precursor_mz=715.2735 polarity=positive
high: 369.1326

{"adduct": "[2M+Na]+", "neutral_mass": "346.1430", "formula": "C20H18N4O2", "precursor_ion": "C40H36N8NaO4+", "fragments": "369.1326 C20H18N4NaO2+", "instrument": "Bruker timsTOF Pro 2", "collision_energy": "20 eV", "ccs": "245.9"}
